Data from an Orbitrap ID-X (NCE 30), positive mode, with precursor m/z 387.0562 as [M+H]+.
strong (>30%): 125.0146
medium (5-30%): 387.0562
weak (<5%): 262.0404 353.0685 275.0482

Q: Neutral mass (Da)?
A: 386.0492
Q: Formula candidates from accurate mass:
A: C18H15N2O4PS (-0.2 ppm), C19H15ClN2O3S (-0.7 ppm), C17H11FN4O4S (+1.1 ppm), C26H11O2P (-1.9 ppm), C27H11ClO (-2.4 ppm); 111 CHNOPSFCl formulas within 5 ppm
Q: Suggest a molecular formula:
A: C19H15ClN2O3S
Q: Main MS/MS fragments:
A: 125.0146 C7H6Cl+
Q: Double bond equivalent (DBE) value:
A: 13
Q: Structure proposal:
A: O=c1c(SCc2cccc(Cl)c2)nccn1-c1ccc2c(c1)OCCO2
